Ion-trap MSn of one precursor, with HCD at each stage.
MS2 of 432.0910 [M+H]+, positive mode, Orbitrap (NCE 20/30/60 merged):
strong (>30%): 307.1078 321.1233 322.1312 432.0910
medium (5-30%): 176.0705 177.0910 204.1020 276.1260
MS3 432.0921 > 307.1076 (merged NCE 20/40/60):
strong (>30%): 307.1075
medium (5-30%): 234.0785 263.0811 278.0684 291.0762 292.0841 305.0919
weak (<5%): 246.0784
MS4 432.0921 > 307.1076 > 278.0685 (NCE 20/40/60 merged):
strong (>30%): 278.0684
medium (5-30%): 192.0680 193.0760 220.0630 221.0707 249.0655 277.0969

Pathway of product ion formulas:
C20H23BrN3O3+ -(C2H8BrN)-> C18H15N2O3+ -(C2H5)-> C16H10N2O3+
1. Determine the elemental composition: C20H22BrN3O3
2. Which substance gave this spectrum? (R)-1-(4-Bromophenyl)-7,8-dimethoxy-N,4-dimethyl-4,5-dihydro-3H-benzo[d][1,2]diazepine-3-carboxamide
3. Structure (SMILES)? CNC(=O)N1N=C(c2ccc(Br)cc2)c2cc(OC)c(OC)cc2CC1C
